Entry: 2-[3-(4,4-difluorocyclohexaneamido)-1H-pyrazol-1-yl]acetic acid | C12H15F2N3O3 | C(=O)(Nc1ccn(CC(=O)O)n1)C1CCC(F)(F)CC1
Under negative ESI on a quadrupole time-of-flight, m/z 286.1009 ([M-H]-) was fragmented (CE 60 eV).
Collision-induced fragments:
m/z 94.0418 (15%); 107.0382 (21%); 122.0603 (18%); 122.0637 (11%); 142.0676 (100%)
